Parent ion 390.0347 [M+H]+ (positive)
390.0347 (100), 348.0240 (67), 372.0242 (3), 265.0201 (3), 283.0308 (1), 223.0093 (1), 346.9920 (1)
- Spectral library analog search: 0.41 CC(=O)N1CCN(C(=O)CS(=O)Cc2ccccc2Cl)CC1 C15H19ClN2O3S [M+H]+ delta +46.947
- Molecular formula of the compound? C14H16ClN3O4S2
- Formula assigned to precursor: C14H17ClN3O4S2+
- Major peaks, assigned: 348.0240 C12H15ClN3O3S2+
- What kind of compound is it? Benzenoids > Benzene and substituted derivatives > Benzenesulfonamides
- Output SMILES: CC(=O)Nc1nc(C)c(-c2ccc(Cl)c(S(=O)(=O)NCCO)c2)s1
- Identified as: PIK-93
- Instrument: Orbitrap ID-X
- Energy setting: NCE 20%
